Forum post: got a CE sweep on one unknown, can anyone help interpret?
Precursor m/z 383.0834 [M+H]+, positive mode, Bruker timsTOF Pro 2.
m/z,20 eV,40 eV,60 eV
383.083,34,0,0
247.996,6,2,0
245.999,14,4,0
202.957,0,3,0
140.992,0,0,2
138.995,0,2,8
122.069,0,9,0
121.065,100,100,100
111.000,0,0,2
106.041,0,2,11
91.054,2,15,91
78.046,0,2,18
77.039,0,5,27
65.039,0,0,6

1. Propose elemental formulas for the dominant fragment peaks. 245.999 C9H9ClNO3S+; 121.065 C8H9O+; 91.054 C7H7+; 78.046 C6H6+; 77.039 C6H5+
2. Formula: C17H19ClN2O4S
3. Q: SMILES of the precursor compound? c1(C(=O)NCc2cccc(OC)c2)cc(S(=O)(=O)N(C)C)ccc1Cl
